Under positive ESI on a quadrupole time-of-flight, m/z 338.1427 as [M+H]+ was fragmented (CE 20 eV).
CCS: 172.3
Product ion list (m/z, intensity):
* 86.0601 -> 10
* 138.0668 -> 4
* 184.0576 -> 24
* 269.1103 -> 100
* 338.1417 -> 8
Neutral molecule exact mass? 337.1350
Precursor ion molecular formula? C15H18F2N5O2+
Which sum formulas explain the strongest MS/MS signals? 269.1103 C13H15F2N2O2+, 184.0576 C9H8F2NO+, 86.0601 C4H8NO+
Which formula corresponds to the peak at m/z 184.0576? C9H8F2NO+
The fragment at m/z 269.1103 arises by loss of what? C2H3N3
Suggest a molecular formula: C15H17F2N5O2
Structure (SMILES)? O=C(CCCn1cncn1)NCCNC(=O)c1ccc(F)cc1F
